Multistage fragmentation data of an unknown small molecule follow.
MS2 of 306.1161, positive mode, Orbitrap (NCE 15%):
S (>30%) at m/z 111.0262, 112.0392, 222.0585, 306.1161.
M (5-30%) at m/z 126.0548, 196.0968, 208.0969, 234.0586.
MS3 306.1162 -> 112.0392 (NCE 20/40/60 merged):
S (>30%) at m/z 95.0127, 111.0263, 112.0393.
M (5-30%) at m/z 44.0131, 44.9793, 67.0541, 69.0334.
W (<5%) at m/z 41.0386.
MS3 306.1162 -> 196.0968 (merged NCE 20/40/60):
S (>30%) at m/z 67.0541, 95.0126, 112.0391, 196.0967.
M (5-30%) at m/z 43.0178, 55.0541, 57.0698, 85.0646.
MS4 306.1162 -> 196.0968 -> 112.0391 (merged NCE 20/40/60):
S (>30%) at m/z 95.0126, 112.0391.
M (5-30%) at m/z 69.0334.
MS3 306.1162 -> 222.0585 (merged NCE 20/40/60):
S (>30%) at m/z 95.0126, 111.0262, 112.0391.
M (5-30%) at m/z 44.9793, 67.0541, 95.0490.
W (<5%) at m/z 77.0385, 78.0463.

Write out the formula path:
C16H20NO3S+ -(C11H14OS)-> C5H6NO2+
C16H20NO3S+ -(C6H6S)-> C10H14NO3+ -(C5H8O)-> C5H6NO2+
C16H20NO3S+ -(C5H8O)-> C11H12NO2S+
1. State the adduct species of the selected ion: [M+H]+
2. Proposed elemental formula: C16H19NO3S
3. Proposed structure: c1ccc(CCN(C(=O)c2ccco2)C2CCOCC2)s1
